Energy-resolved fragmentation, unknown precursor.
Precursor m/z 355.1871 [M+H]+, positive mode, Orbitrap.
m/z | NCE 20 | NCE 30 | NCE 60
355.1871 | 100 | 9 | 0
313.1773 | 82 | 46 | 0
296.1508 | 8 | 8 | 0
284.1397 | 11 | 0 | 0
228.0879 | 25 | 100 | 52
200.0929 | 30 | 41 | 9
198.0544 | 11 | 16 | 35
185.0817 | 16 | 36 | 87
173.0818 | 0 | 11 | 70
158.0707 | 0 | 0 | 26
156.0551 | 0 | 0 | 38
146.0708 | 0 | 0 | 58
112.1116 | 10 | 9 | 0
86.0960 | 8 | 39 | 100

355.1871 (C18H23N6O2+) dominates at low energy and 86.0960 (C5H12N+) at high energy.
Formula: C18H22N6O2
Smiles: C(C(C)C)C(NC(C)=O)c1nc(Cc2nncn2-c2ccccc2)no1
